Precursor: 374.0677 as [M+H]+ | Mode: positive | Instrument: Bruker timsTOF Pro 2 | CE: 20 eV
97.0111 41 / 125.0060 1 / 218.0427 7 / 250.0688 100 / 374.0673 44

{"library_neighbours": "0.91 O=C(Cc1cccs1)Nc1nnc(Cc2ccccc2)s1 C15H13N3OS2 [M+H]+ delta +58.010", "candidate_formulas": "C10H20Cl2F3N3O2S (-0.3 ppm), C16H14F3NO4S (+2.3 ppm), C17H15F4NS2 (+5.9 ppm), C11H19Cl2FN5O2P (-8.9 ppm), C10H13ClN9O3P (+9.8 ppm); 144 CHNOPSFCl formulas within 10 ppm", "formula": "C16H14F3NO4S", "rdbe": "9", "groups": "ester, amide, methoxy, benzene ring, thiophene, trifluoromethyl", "smiles": "COC(=O)c1ccc(NC(=O)Cc2ccsc2)c(OCC(F)(F)F)c1"}
